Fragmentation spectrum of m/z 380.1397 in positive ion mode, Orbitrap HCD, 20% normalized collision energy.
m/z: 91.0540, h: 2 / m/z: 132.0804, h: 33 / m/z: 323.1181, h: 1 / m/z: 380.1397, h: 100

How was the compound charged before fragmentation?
[M+H]+
Elemental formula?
C24H17N3O2
Which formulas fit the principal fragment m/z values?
132.0804 C9H10N+
Class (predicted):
Organoheterocyclic compounds / Pyrimidodiazepines
Structure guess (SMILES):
c1ccc(C=C2c3nc4ccccc4c(=O)n3-c3ccccc3C(=O)N2C)cc1
Any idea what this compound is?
Benzomalvin B
Which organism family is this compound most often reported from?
Trichocomaceae
